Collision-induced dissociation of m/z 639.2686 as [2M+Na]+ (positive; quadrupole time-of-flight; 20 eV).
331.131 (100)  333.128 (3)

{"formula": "C15H21ClN4O", "precursor_ion": "C30H42Cl2N8NaO2+"}
